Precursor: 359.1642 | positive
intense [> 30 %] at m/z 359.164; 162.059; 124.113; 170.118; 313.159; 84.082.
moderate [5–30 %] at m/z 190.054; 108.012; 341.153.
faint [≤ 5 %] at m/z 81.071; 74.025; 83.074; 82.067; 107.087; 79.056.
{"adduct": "[M+H]+", "neutral_mass": "358.1562", "formula": "C16H26N2O5S", "neutral_losses": "CH2O2 (formic acid (or H2O + CO)) to 313.159", "diagnostic_ions": "84.082 = tetrahydropyridinium (piperidine type)", "groups": "carboxylic acid, amide, sulfonamide, piperidine, pyrrolidine", "smiles": "CS(=O)(=O)N1CCCC(C(=O)N2C(C(=O)O)CC3CCCCC32)C1", "instrument": "Bruker timsTOF Pro 2", "collision_energy": "20/40/60 eV combined", "ccs": "181.6"}
